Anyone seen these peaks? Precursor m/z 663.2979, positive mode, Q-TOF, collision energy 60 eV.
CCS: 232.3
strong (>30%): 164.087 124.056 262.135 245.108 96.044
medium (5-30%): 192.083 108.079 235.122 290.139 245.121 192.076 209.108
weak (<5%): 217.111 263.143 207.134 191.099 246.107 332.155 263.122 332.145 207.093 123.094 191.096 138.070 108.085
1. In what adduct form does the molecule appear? [2M+H]+
2. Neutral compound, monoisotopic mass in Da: 331.1445
3. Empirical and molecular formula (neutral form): C16H18FN5O2
4. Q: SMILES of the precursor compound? c1ccc(N2CCCC(n3cc(CNC(C)=O)nn3)C2=O)cc1F
